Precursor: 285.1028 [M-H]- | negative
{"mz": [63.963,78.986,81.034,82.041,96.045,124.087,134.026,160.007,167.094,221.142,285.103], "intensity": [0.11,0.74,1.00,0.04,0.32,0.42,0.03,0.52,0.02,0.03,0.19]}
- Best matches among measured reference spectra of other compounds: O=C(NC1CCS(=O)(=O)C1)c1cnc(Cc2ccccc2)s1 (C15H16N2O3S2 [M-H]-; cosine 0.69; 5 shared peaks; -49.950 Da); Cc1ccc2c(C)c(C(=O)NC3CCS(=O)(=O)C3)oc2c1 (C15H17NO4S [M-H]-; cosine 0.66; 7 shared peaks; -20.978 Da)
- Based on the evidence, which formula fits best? C11H18N4O3S
- Annotated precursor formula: C11H17N4O3S-
- Product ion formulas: 221.142 C11H17N4O-; 160.007 C5H6NO3S-; 124.087 C6H10N3-; 96.045 C5H6NO-; 81.034 C5H5O-; 78.986 CH3O2S-; 63.963 O2S-
- So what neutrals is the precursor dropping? O2S (sulfur dioxide) to 221.142
- Present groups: sulfone; urea; pyrazole
- Molecule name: 1-(1,1-dioxo-1lambda6-thiolan-3-yl)-3-[1-(propan-2-yl)-1H-pyrazol-3-yl]urea
- Predicted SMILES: O=S1(=O)CCC(NC(=O)Nc2ccn(C(C)C)n2)C1
- Instrument: Bruker timsTOF Pro 2
- CE: 20/40/60 eV combined
- CCS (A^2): 173.2
